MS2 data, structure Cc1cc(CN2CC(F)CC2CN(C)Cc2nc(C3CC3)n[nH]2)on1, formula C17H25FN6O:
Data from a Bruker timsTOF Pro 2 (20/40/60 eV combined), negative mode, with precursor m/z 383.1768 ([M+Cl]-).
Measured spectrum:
121.0638	0.22
151.0983	0.15
165.1050	0.03
232.1569	0.06
252.1634	0.10
286.1673	0.05
347.2021	1.00
Ion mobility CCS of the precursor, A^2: 191.1
